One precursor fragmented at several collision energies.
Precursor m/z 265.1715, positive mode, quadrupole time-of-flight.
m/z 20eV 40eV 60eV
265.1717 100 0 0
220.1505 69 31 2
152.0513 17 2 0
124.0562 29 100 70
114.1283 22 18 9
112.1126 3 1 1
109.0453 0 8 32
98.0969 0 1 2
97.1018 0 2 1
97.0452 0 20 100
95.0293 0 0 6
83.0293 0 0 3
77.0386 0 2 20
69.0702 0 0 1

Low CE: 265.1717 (C15H22FN2O+) most intense. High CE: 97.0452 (C6H6F+) most intense.
adduct	[M+H]+
fragments	220.1505 C14H19FN+; 152.0513 C8H7FNO+; 124.0562 C7H7FN+; 114.1283 C7H16N+; 109.0453 C7H6F+; 97.0452 C6H6F+; 77.0386 C6H5+
formula	C15H21FN2O
smiles	CC1CC(C)CN(C(C(N)=O)c2ccc(F)cc2)C1
